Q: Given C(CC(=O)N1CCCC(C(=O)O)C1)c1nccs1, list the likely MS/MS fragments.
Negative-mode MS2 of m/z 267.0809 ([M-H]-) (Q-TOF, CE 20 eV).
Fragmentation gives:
+++ >30%	128.072	223.091	267.082
++ 5-30%	155.028
+ <5%	150.092
Ion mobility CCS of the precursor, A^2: 163.9
